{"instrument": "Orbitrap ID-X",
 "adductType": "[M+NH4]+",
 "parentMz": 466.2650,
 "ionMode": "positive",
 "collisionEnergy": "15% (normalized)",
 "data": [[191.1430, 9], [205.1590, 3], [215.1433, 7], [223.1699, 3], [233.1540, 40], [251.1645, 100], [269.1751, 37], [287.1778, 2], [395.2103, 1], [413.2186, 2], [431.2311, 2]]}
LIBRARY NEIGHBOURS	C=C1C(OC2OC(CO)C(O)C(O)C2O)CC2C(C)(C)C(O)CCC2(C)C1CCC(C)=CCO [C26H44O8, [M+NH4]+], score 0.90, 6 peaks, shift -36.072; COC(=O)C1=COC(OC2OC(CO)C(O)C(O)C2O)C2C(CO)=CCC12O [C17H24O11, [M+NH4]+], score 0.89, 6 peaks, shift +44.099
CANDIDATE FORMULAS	C21H36O10 (+0.7 ppm), C21H35F2N2O4P (+2.1 ppm), C18H33F5N4OS (+3.7 ppm); 72 CHNOPSFCl formulas within 5 ppm
FORMULA	C21H36O10
FRAGMENTS	269.1751 C15H25O4+; 251.1645 C15H23O3+; 233.1540 C15H21O2+
NP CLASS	Terpenoids > Sesquiterpenoids
GROUPS	ketone, alcohol, glycoside
NAME	Atractyloside A
SMILES	CC(C)(OC1OC(CO)C(O)C(O)C1O)C1CCC(O)(CO)C2CC(=O)C(C)(O)C2C1
MAIN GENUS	Atractylodes
